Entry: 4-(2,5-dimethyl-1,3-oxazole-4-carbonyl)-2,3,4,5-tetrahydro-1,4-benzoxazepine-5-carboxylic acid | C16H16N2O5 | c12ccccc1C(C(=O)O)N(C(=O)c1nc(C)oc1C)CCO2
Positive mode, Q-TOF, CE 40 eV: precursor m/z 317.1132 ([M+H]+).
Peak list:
```text
82.0297=9
96.0450=3
121.0652=2
123.0559=24
124.0400=100
148.0761=20
167.0817=33
```
